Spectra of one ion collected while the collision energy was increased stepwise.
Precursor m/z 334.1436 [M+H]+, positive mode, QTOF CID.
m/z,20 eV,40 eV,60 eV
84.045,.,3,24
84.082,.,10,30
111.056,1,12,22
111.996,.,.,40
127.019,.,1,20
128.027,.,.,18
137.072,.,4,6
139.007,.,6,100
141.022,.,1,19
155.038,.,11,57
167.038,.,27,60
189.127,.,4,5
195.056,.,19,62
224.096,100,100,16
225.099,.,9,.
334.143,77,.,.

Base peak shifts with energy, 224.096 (C11H15ClN3+) first, then 139.007 (C6H4ClN2+) at the top of the ramp.
Peak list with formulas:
224.096 C11H15ClN3+, 167.038 C8H8ClN2+, 155.038 C7H8ClN2+, 141.022 C6H6ClN2+, 139.007 C6H4ClN2+, 111.996 C5H3ClN+, 111.056 C5H7N2O+, 84.082 C5H10N+
Composition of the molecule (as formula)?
C16H20ClN5O
Structural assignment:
Cc1cc(O)nc(C(C)N2CCN(c3ccncc3Cl)CC2)n1
